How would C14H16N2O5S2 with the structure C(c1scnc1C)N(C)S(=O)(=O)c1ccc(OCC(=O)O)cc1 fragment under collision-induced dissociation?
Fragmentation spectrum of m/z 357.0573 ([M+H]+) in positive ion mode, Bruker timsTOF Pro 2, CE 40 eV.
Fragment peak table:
- Strong, > 30 %: 113.030
- Medium, 5–30 %: 100.022 112.021 115.025 127.033 141.048 151.039 179.046 215.001 357.059
- Weak, ≤ 5 %: 167.033
